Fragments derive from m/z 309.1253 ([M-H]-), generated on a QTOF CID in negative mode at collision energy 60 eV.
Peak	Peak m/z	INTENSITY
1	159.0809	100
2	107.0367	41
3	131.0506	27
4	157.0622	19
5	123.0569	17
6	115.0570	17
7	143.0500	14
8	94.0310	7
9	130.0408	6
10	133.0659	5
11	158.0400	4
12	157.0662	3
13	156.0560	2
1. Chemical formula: C18H18N2O3
2. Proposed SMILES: O=C(NCc1ncccc1O)C1CC12CCOc1ccccc12
